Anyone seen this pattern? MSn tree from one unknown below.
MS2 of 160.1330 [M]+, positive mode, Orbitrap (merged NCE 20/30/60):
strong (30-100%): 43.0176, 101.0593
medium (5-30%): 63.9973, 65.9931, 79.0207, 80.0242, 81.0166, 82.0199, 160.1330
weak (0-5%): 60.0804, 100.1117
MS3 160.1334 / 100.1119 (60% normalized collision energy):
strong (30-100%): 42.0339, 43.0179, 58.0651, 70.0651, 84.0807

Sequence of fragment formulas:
C8H18NO2+, minus C2H4O2 gives C6H14N+
1. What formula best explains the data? C8H18NO2+
2. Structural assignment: CC(=O)OC(C)C[N+](C)(C)C
3. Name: CAS-62-51-1
